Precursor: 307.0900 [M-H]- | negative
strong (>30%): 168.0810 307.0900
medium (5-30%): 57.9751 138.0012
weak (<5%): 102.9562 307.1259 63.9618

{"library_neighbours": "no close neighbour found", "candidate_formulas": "C10H20N4O3S2 (-1.3 ppm), C10H17F5N2OS (-2.9 ppm), C18H16N2OS (-3.4 ppm), C12H21ClN2O3S (+3.7 ppm); 28 CHNOPSFCl formulas within 5 ppm", "formula": "C18H16N2OS", "precursor_ion": "C18H15N2OS-", "fragments": "168.0810 C12H10N-, 138.0012 C6H4NOS-, 57.9751 CNS-", "rdbe": "12", "smiles": "S=C(NCc1ccco1)Nc1ccc(-c2ccccc2)cc1", "instrument": "Orbitrap ID-X", "collision_energy": "15% (normalized)"}
